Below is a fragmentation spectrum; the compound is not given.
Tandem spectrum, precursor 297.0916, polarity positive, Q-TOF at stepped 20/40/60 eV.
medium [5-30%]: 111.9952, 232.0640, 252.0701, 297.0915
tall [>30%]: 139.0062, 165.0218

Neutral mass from [M+H]+: 297.0916 - 1.0073 = 296.0843 Da.
Formula: C13H14ClFN4O, +1.0 ppm, RDBE 8 (one of 47 candidates at 10 ppm).
Reading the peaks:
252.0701 C12H12ClFN3+, loss of formamide (or NH3 + CO) (CH3NO)
232.0640 C12H11ClN3+, loss of CH4FNO
165.0218 C8H6ClN2+, loss of C5H9FN2O
These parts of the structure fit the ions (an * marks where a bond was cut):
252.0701 *C1CC(F)CN1Cc1cn2cc(Cl)ccc2n1
232.0640 *C1CC(*)N(Cc2cn3cc(Cl)ccc3n2)C1
165.0218 *Cc1cn2cc(Cl)ccc2n1
This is (2S,4R)-1-({6-chloroimidazo[1,2-a]pyridin-2-yl}methyl)-4-fluoropyrrolidine-2-carboxamide (C13H14ClFN4O): NC(=O)C1CC(F)CN1Cc1cn2cc(Cl)ccc2n1
